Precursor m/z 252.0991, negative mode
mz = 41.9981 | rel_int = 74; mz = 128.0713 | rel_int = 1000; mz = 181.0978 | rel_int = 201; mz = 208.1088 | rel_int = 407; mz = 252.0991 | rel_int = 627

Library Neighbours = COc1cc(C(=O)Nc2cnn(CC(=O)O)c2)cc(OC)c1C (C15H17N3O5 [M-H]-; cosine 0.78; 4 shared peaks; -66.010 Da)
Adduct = [M-H]-
Candidate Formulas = C11H15N3O4 (+0.5 ppm), C9H17F2N3OS (+1.3 ppm), C11H21ClFNS (-1.4 ppm), C12H11N7 (-4.8 ppm); 6 CHNOPSFCl formulas within 5 ppm
Formula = C11H15N3O4
Neutral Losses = CO2 (carbon dioxide) to 208.1088
Diagnostic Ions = 41.9981 = cyanate
Smiles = O=C(O)Cn1cc(NC(=O)C2CCCCO2)cn1
Instrument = Orbitrap ID-X
Collision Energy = NCE 20
